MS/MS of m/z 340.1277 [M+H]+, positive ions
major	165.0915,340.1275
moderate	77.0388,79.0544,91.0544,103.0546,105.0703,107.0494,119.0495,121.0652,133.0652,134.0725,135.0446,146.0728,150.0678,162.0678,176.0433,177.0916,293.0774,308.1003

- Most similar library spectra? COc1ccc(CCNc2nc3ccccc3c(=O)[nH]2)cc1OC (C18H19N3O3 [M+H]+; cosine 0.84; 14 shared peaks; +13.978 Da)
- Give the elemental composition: C16H16F3N3O2
- Which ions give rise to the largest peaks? 176.0433 C6H5F3N3+, 165.0915 C10H13O2+, 135.0446 C8H7O2+, 105.0703 C8H9+, 103.0546 C8H7+
- Assigned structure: COc1cc2c(cc1OC)CN(c1nccc(C(F)(F)F)n1)CC2
- What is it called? 6,7-dimethoxy-2-[4-(trifluoromethyl)pyrimidin-2-yl]-1,2,3,4-tetrahydroisoquinoline
- Which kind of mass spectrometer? Bruker timsTOF Pro 2
- Which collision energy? stepped 20/40/60 eV
- CCS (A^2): 179.6
